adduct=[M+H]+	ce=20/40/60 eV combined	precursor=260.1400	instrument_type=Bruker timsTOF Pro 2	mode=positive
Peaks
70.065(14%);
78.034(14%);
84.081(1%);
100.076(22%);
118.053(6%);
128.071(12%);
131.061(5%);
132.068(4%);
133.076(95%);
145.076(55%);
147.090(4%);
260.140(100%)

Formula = C14H17N3O2
Smiles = O=C(O)C1CCCN1Cc1c(C)nc2ccccn12
Name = (2R)-1-({2-methylimidazo[1,2-a]pyridin-3-yl}methyl)pyrrolidine-2-carboxylic acid
